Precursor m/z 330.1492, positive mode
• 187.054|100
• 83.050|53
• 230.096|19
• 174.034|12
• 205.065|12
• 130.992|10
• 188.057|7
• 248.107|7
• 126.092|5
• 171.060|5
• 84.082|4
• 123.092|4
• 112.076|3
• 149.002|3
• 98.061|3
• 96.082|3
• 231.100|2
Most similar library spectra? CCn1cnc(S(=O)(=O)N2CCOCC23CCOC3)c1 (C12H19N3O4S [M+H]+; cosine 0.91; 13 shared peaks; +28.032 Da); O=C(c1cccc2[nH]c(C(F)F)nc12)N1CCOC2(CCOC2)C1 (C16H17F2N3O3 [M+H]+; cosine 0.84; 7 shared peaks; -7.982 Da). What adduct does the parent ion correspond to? [M+H]+. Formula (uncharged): C14H23N3O4S. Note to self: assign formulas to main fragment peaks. 248.107 C9H18N3O3S+; 230.096 C9H16N3O2S+; 187.054 C7H11N2O2S+; 171.060 C7H11N2OS+; 130.992 C3H3N2O2S+; 126.092 C7H12NO+; 84.082 C5H10N+; 83.050 C5H7O+. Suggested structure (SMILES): O1CCC2(COCCN2S(=O)(=O)c2cn(CC(C)C)cn2)C1. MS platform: Bruker timsTOF Pro 2. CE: 40 eV. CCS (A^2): 174.0.
